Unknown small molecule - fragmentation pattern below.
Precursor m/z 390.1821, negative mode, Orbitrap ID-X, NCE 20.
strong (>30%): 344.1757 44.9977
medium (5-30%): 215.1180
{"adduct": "[M+HCOO]-", "formula": "C22H23N3O", "groups": "amide; benzene ring; indole", "smiles": "CCCC(=O)N(Cc1cccc2[nH]ccc12)Cc1cccc2[nH]ccc12"}
